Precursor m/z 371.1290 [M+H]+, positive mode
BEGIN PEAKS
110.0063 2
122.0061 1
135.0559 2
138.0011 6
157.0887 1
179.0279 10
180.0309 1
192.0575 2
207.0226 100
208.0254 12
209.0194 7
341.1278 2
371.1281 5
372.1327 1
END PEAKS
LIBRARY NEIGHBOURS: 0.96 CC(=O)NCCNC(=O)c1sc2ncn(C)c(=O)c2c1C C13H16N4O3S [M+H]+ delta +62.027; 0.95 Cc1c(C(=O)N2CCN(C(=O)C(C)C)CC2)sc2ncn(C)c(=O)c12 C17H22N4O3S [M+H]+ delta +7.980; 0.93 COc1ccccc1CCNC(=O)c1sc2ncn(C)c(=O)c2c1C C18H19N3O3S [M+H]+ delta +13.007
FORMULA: C17H18N6O2S
PRECURSOR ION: C17H19N6O2S+
FRAGMENTS: 179.0279 C8H7N2OS+
NAME: 3,5-dimethyl-6-[4-(pyrazin-2-yl)piperazine-1-carbonyl]-3H,4H-thieno[2,3-d]pyrimidin-4-one
SMILES: Cc1c(C(=O)N2CCN(c3cnccn3)CC2)sc2ncn(C)c(=O)c12
INSTRUMENT: Bruker timsTOF Pro 2
COLLISION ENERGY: 20/40/60 eV combined
CCS: 185.5
